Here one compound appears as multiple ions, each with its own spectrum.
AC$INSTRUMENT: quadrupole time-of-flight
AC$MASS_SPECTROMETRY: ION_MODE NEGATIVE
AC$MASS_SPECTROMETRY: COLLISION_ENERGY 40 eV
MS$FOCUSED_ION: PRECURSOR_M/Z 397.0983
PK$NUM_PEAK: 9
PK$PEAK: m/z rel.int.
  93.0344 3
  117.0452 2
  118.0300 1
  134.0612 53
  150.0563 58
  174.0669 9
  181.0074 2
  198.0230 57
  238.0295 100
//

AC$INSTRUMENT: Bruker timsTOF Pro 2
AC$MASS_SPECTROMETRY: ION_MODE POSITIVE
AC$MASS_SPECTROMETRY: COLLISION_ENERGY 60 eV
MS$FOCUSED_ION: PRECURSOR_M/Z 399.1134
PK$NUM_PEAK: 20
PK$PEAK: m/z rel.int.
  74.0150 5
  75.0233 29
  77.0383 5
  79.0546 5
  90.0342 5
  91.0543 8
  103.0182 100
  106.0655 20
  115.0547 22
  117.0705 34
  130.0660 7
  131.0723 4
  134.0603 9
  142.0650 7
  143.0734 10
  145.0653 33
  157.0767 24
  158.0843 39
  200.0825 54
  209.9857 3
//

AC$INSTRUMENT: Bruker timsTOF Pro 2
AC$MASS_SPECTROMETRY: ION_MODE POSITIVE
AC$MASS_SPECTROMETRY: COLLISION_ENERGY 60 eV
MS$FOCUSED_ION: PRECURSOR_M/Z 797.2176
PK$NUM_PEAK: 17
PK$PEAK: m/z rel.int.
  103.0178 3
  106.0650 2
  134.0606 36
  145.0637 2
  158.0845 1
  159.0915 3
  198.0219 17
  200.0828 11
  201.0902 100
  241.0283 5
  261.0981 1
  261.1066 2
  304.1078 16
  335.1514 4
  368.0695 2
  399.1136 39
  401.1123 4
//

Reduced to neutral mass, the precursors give 398.1056 from 397.0983 as [M-H]-, 398.1061 from 399.1134 as [M+H]+, 398.1052 from 797.2176 as [2M+H]+.
{"formula": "C19H18N4O4S", "fragments": "from the [2M+H]+ precursor, 200.0828 C11H10N3O+, 198.0219 C8H8NO3S+, 159.0915 C10H11N2+, 134.0606 C8H8NO+, 103.0178 C7H3O+", "smiles": "c1cc(C(=O)NC)ccc1S(=O)(=O)Nc1nnc(-c2ccc3c(c2)CCC3)o1"}
